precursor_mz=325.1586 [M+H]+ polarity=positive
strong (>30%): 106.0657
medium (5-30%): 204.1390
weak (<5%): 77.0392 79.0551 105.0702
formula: C16H24N2O3S
fragments: 204.1390 C13H18NO+; 106.0657 C7H8N+
smiles: c1(CS(=O)(=O)NCC=C)ccc(NC(=O)CC(C)(C)C)cc1
name: 3,3-dimethyl-N-(4-{[(prop-2-en-1-yl)sulfamoyl]methyl}phenyl)butanamide
instrument: Bruker timsTOF Pro 2
collision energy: stepped 20/40/60 eV
ccs: 185.4
